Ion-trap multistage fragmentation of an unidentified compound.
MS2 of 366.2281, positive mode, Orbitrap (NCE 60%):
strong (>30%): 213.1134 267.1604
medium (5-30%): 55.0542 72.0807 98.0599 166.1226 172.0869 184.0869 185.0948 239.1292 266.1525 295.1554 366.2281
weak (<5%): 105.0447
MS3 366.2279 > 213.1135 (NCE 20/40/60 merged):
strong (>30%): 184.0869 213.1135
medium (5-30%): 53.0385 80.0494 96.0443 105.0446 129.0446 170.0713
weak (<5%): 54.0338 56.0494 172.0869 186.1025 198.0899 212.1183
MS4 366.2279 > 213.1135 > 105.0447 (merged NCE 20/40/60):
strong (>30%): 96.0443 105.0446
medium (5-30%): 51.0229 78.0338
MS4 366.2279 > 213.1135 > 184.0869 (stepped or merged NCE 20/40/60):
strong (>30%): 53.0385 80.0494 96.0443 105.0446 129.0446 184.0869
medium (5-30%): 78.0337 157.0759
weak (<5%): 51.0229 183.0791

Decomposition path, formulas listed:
C21H28N5O+ -(C9H15NO)-> C12H13N4+ -(C6H8N2)-> C6H5N2+
C21H28N5O+ -(C9H15NO)-> C12H13N4+ -(CH3N)-> C11H10N3+
Question: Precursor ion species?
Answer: [M+H]+
Question: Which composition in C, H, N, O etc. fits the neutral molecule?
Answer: C21H27N5O
Question: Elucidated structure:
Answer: CCc1cc(N2CCC(C(=O)N3CCCC3)CC2)nc(-c2ccccn2)n1
